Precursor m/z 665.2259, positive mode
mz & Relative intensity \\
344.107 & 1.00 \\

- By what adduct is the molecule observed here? [2M+Na]+
- Mass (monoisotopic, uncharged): 321.1176
- So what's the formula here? C17H17F2NO3
- Instrument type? Bruker timsTOF Pro 2
- Collision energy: 40 eV
- Collision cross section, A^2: 247.1
